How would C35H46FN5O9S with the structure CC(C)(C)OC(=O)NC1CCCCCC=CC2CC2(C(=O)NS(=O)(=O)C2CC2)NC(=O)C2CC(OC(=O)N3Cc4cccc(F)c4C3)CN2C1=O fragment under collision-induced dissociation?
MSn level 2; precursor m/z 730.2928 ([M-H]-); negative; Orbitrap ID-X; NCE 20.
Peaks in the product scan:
m/e;int;Ion
120.0118;85;C3H6NO2S-
180.0457;10;
310.1538;4;
428.2169;9;
535.1966;3;
549.2358;3;
630.2390;4;
730.2903;100;C35H45FN5O9S-
